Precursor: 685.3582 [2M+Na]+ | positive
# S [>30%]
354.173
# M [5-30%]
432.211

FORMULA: C17H25N5S
FRAGMENTS: 354.173 C17H25N5NaS+
RDBE: 8
INSTRUMENT: Bruker timsTOF Pro 2
COLLISION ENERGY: 20/40/60 eV combined
CCS: 260.3
